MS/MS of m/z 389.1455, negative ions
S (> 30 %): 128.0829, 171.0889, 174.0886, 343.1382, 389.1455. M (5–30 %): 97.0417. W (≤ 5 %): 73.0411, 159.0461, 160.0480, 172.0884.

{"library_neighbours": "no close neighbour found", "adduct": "[M+HCOO]-", "neutral_mass": "344.1460", "candidate_formulas": "C18H21FN4S (+0.6 ppm), C15H19F3N4O2 (+3.7 ppm), C18H18F2N4O (+7.1 ppm), C15H31Cl2O2P (+10.0 ppm); 61 CHNOPSFCl formulas within 10 ppm", "formula": "C15H19F3N4O2", "fragments": "343.1382 C15H18F3N4O2-; 171.0889 C6H11N4O2-; 128.0829 C5H10N3O-", "rdbe": "7", "groups": "urea, benzene ring, trifluoromethyl", "smiles": "CNC(=O)NC1CN(C(=O)NCCc2ccc(C(F)(F)F)cc2)C1", "instrument": "Bruker timsTOF Pro 2", "collision_energy": "20 eV", "ccs": "189.6"}
